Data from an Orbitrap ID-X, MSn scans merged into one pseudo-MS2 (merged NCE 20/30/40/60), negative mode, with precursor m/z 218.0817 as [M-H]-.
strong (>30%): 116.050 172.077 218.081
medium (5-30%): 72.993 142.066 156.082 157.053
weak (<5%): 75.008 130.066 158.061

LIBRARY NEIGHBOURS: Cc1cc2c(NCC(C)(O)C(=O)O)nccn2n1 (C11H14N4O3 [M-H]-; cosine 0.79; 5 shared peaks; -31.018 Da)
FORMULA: C12H13NO3
GROUPS: carboxylic acid, alcohol, benzene ring, indole
NAME: 2-hydroxy-3-(1H-indol-3-yl)butanoic acid
SMILES: CC(c1c[nH]c2ccccc12)C(O)C(=O)O
